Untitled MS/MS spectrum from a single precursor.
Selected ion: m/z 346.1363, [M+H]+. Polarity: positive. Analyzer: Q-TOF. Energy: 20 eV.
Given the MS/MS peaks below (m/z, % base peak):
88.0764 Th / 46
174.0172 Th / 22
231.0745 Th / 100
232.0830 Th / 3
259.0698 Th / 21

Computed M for [M+H]+: 346.1363 - 1.0073 = 345.1290
Accurate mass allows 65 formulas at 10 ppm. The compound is C15H18F3N3O3 (-2.9 ppm, 7 rings plus double bonds).
Fragment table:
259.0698 C11H10F3N2O2+, loss of morpholine (C4H9NO)
231.0745 C10H10F3N2O+, loss of C5H9NO2
174.0172 C7H3F3NO+, loss of C8H16N2O2
88.0764 C4H10NO+, loss of C11H9F3N2O2
Cleaved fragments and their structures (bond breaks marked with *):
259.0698 *C(=O)C(CC)NC(=O)c1cccnc1C(F)(F)F
231.0745 *C(CC)NC(=O)c1cccnc1C(F)(F)F
174.0172 *C(=O)c1cccnc1C(F)(F)F
88.0764 *N1CCOCC1
Confirmed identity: N-[1-(morpholin-4-yl)-1-oxobutan-2-yl]-2-(trifluoromethyl)pyridine-3-carboxamide, C15H18F3N3O3, CCC(NC(=O)c1cccnc1C(F)(F)F)C(=O)N1CCOCC1
